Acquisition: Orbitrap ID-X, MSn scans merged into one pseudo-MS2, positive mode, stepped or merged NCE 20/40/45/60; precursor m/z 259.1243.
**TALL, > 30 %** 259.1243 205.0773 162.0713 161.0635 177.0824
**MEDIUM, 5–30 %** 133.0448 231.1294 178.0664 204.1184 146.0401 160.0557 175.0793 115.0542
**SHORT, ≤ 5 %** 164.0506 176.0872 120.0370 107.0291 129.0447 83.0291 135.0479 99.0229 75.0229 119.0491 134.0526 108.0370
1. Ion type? [M+H]+
2. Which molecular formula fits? C15H15FN2O
3. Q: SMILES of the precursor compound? Cc1cc(C(=O)NCC2CC2)c2ccc(F)cc2n1
